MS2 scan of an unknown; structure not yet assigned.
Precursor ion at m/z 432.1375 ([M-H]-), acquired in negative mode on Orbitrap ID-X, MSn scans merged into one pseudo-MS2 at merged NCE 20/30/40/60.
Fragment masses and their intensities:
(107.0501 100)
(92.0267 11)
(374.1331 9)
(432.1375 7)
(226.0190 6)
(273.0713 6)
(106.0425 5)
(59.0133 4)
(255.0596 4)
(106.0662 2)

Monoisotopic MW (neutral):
433.1460
Ion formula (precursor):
C24H22N3O3S-
State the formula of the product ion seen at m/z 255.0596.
C14H11N2OS-
Best-fit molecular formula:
C24H23N3O3S
IHD?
15
Which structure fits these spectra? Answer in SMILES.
CCN1C(=O)c2cccnc2Sc2cc(CNC(=O)COc3cccc(C)c3)ccc21
Molecule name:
N-[(6-ETHYL-5-OXO-5,6-DIHYDROPYRIDO[2,3-B][1,5]BENZOTHIAZEPIN-9-YL)METHYL]-2-(3-METHYLPHENOXY)ACETAMIDE
